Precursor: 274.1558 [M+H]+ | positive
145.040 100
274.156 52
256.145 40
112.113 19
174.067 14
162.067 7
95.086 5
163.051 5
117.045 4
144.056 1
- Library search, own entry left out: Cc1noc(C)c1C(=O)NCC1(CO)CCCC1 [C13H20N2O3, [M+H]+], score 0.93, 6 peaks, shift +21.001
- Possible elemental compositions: C8H19N9S (+0.4 ppm), C12H20FN3O3 (-1.3 ppm), C15H19N3O2 (+2.9 ppm), C10H19F4N3O (+7.7 ppm), C12H23N3O2S (-9.4 ppm); 13 CHNOPSFCl formulas within 10 ppm
- Neutral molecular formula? C15H19N3O2
- Which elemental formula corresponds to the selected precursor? C15H20N3O2+
- Any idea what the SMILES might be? c1(C(=O)NCC(CO)C2CCC2)cc2cccn2cn1
- Instrument: Bruker timsTOF Pro 2
- Collision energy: 20 eV
- CCS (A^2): 164.7
